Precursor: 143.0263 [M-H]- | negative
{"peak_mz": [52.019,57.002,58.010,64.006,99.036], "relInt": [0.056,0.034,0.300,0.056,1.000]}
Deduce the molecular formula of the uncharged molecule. C5H5FN2O2. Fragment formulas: 99.036 C4H4FN2-; 64.006 C3N2-. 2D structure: Cc1[nH]nc(C(=O)O)c1F. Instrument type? Orbitrap ID-X, MSn scans merged into one pseudo-MS2. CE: NCE 15/20/40/60 merged.
